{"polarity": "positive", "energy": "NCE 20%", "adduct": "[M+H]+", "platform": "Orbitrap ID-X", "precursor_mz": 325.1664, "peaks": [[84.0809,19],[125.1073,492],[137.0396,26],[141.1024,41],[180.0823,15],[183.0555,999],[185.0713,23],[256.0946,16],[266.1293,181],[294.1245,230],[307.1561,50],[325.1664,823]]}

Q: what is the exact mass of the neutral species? 324.1586. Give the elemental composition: C18H20N4O2. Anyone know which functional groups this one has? amide; benzene ring; piperidine; pyrimidine. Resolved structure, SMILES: CNC(=O)C1CCCN(C(=O)c2cncnc2-c2ccccc2)C1.
